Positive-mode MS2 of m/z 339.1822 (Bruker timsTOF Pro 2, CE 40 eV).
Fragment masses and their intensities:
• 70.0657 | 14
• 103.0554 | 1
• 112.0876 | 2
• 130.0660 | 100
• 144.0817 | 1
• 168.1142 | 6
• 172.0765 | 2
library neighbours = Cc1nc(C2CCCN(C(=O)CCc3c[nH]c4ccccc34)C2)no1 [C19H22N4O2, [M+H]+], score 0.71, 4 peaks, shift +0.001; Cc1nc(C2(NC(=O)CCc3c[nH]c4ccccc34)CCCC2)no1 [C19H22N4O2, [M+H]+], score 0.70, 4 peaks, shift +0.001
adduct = [M+H]+
formula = C19H22N4O2
smiles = CCc1nc(C2CCCN2C(=O)CCc2c[nH]c3ccccc23)no1
